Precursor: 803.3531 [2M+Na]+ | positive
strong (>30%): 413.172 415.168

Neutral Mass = 390.1823
Formula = C20H27ClN4O2
Instrument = Bruker timsTOF Pro 2
Collision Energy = 20/40/60 eV combined
Ccs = 267.7
